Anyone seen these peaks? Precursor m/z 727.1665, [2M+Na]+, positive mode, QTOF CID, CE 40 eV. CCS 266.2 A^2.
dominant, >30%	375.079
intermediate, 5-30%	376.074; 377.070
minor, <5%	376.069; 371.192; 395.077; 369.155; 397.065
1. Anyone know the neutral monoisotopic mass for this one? 352.0893
2. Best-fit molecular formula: C16H17FN2O4S
